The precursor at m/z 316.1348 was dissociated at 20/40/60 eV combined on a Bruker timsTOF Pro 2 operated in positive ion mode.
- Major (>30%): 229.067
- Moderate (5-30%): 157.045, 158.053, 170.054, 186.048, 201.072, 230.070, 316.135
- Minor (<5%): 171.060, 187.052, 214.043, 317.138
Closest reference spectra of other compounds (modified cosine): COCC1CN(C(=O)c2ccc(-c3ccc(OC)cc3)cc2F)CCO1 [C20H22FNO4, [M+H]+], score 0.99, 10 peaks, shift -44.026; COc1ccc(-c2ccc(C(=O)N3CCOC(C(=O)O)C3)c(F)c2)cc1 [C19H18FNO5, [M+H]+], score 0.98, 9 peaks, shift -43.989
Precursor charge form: [M+H]+
Monoisotopic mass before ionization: 315.1271
Provide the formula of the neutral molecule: C18H18FNO3
Structure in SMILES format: COc1ccc(-c2ccc(C(=O)N3CCOCC3)c(F)c2)cc1
